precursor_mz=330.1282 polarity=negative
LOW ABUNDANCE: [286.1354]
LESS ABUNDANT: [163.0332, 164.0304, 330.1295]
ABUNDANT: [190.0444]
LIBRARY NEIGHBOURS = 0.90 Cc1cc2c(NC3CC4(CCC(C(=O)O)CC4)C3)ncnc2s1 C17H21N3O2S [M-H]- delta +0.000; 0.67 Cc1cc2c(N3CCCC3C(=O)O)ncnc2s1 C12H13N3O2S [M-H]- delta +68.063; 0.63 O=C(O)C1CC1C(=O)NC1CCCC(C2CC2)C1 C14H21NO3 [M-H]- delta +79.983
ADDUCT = [M-H]-
FORMULA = C17H21N3O2S
SMILES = Cc1csc2ncnc(NC3CC4(CCC(C(=O)O)CC4)C3)c12
INSTRUMENT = Bruker timsTOF Pro 2
COLLISION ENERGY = 40 eV
CCS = 195.4
